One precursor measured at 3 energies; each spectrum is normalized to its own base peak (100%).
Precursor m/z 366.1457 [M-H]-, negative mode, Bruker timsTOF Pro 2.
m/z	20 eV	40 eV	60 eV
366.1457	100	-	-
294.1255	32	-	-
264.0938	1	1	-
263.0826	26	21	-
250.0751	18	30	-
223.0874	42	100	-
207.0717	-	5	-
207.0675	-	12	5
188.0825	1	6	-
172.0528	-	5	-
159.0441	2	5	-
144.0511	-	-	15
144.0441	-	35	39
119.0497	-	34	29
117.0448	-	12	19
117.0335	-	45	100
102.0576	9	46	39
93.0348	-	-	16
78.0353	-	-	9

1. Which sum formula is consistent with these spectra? C20H21N3O4
2. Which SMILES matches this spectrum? COCC(=O)N(C)CC(=O)NC(c1cccnc1)c1cc2ccccc2o1
